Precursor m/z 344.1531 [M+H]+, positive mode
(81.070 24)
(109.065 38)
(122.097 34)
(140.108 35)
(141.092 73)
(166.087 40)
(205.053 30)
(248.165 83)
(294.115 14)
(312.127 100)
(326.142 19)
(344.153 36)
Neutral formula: C16H25NO5S. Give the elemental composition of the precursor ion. C16H26NO5S+. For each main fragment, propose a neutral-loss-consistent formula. 326.142 C16H24NO4S+; 312.127 C15H22NO4S+; 205.053 C8H13O4S+; 141.092 C8H13O2+; 140.108 C8H14NO+; 122.097 C8H12N+; 109.065 C7H9O+; 81.070 C6H9+. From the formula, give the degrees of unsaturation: 5. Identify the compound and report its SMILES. COC(=O)C1CCCCC1S(=O)(=O)N1CC2CC3CC2C1C3O. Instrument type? Bruker timsTOF Pro 2. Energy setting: 20 eV. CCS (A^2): 171.9.
